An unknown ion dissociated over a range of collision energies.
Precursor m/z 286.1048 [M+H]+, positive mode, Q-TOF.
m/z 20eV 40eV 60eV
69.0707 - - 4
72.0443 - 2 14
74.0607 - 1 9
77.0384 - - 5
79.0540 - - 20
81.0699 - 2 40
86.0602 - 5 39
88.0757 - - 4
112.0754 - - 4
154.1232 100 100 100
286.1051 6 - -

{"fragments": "154.1232 C9H16NO+, 86.0602 C4H8NO+, 81.0699 C6H9+, 79.0540 C6H7+, 72.0443 C3H6NO+", "formula": "C12H19N3OS2", "smiles": "CSc1nnc(CN2CCOC3CCCCC32)s1"}
